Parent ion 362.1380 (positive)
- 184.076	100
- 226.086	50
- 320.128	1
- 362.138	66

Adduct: [M+H]+
Candidate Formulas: C22H19NO4 (-1.9 ppm), C12H20ClF4N5O (+4.1 ppm), C15H24NO7P (+4.7 ppm); 42 CHNOPSFCl formulas within 5 ppm
Formula: C22H19NO4
Fragments: 226.086 C14H12NO2+, 184.076 C12H10NO+
Smiles: c1(C(c2ccc(OC(C)=O)cc2)c2ccccn2)ccc(OC(C)=O)cc1
Name: bisacodyl
Instrument: Orbitrap ID-X
Collision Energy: NCE 20%
